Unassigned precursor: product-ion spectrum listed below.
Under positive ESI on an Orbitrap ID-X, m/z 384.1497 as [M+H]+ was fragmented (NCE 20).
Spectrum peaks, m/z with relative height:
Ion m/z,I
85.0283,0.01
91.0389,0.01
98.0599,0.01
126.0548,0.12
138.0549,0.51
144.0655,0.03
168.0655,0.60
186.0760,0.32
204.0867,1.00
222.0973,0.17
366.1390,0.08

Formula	C14H25NO11
Name	N-acetyllactosamine
Smiles	CC(=O)NC1C(O)OC(CO)C(OC2OC(CO)C(O)C(O)C2O)C1O
